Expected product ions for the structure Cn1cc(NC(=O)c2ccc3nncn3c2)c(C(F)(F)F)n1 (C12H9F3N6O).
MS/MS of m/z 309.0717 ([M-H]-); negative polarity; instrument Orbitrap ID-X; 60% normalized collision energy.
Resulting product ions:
large [> 30 %]: [91.030 / 118.041 / 174.999]
medium [5–30 %]: [50.003 / 64.019 / 133.001 / 157.077]
small [≤ 5 %]: [41.014 / 41.998 / 67.030 / 68.995 / 95.025]
